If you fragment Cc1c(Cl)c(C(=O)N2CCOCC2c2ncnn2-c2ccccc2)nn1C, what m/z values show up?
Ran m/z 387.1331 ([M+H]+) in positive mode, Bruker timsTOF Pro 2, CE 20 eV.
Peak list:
# > 30 %
157.0164; 242.0710; 302.0814; 387.1358
# 5–30 %
146.0715; 188.0835; 200.0585
Collision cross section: 187.5
